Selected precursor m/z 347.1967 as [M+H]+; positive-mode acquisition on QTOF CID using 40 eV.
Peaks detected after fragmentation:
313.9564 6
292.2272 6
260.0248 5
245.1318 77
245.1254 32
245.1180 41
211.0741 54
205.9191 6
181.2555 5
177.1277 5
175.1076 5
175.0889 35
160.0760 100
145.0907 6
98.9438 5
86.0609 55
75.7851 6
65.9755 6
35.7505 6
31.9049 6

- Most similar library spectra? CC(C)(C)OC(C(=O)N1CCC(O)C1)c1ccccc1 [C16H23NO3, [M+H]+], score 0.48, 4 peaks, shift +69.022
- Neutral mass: 346.1893
- Candidate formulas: C19H26N2O4 (+0.5 ppm), C14H27ClN6O2 (+3.0 ppm), C9H27FN8O3S (-4.8 ppm), C10H25F3N8S (+5.6 ppm), C17H25F3N2O2 (+7.5 ppm); 39 CHNOPSFCl formulas within 10 ppm
- Neutral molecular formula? C19H26N2O4
- Assign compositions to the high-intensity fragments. 245.1180 C15H17O3+; 177.1277 C12H17O+; 175.0889 C10H11N2O+; 160.0760 C10H10NO+; 145.0907 C10H11N+; 86.0609 C4H8NO+
- How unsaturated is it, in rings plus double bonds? 8
- What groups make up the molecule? amide; lactam; benzene ring
- What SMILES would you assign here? CC1CC(=O)NCCN1C(=O)c1ccccc1COC1CCOCC1
